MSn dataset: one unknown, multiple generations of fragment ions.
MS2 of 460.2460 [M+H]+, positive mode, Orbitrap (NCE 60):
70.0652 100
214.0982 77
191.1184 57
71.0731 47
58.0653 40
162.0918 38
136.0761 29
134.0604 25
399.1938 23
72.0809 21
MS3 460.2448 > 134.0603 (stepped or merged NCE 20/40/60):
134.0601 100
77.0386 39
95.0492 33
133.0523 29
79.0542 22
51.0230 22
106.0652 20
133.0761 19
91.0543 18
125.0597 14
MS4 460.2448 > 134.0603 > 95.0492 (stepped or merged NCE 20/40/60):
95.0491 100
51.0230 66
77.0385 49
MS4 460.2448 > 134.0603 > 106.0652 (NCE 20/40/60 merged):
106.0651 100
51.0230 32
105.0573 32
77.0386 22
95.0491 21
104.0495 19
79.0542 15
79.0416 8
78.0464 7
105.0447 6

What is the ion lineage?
C25H30N7O2+ -(C17H22N6O)-> C8H8NO+ -(C2HN)-> C6H7O+
C25H30N7O2+ -(C17H22N6O)-> C8H8NO+ -(CO)-> C7H8N+
Q: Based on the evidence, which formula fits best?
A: C25H29N7O2
Q: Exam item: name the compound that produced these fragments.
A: ERK5-IN-1
Q: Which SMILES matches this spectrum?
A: COc1cc(N2CCN(C)CC2)ccc1Nc1ncc2c(n1)N(C)c1ccccc1C(=O)N2C
